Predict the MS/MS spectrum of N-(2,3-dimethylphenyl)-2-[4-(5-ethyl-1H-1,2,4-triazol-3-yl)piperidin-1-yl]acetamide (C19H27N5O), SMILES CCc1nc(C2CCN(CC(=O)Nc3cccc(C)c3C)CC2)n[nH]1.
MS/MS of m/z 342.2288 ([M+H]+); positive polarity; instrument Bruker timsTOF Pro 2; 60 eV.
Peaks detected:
78.035 44
81.058 21
94.066 30
95.062 54
96.082 272
122.072 36
135.080 129
150.103 999
164.119 25
193.146 65
CCS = 188.8
